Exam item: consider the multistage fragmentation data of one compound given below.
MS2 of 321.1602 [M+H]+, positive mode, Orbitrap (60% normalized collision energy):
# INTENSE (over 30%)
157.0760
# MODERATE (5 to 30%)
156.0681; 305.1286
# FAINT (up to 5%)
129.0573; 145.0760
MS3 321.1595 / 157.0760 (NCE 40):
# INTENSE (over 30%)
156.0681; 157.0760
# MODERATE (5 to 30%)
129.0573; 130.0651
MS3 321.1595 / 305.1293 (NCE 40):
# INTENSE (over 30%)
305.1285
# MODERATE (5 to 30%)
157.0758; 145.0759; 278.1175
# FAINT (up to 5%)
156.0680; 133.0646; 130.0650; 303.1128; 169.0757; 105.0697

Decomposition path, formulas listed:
C20H21N2O2+, minus C10H12O2 gives C10H9N2+
C20H21N2O2+, minus CH4 gives C19H17N2O2+
Q: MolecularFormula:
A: C20H20N2O2
Q: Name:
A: 4-(6,7-dimethoxy-1,2,3,4-tetrahydroisoquinolin-2-yl)quinoline
Q: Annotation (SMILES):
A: COc1cc2c(cc1OC)CN(c1ccnc3ccccc13)CC2
